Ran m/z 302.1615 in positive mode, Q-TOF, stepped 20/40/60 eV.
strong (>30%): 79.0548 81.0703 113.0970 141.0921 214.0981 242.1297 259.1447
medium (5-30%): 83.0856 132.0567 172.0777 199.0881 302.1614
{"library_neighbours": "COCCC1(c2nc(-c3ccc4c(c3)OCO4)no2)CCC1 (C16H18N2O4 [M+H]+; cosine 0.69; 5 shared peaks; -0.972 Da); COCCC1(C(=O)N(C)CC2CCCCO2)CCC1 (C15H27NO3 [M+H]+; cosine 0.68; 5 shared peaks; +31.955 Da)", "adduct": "[M+H]+", "neutral_mass": "301.1539", "candidate_formulas": "C15H19N5O2 (+1.2 ppm), C14H23NO6 (+5.6 ppm), C12H25F2NO3S (+6.3 ppm); 22 CHNOPSFCl formulas within 10 ppm", "formula": "C15H19N5O2", "fragments": "141.0921 C8H13O2+, 113.0970 C7H13O+, 83.0856 C6H11+, 81.0703 C6H9+, 79.0548 C6H7+", "rdbe": "9", "smiles": "COCCC1(C(=O)Nc2ccc(-c3nnn[nH]3)cc2)CCC1"}
